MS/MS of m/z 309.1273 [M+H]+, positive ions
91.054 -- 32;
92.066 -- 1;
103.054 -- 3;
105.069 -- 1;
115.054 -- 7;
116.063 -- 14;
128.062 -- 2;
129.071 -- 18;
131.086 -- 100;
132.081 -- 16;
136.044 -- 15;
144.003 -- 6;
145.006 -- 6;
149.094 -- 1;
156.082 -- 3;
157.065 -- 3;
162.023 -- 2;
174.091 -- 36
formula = C15H20N2O3S
fragments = 174.091 C11H12NO+, 136.044 C4H10NO2S+, 132.081 C9H10N+, 131.086 C10H11+, 129.071 C10H9+, 116.063 C9H8+, 115.054 C9H7+, 91.054 C7H7+
smiles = CC1c2ccccc2CCN1C(=O)N1CCS(=O)(=O)CC1
name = 4-(1-methyl-1,2,3,4-tetrahydroisoquinoline-2-carbonyl)-1lambda6-thiomorpholine-1,1-dione
instrument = Bruker timsTOF Pro 2
collision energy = 40 eV
ccs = 167.2
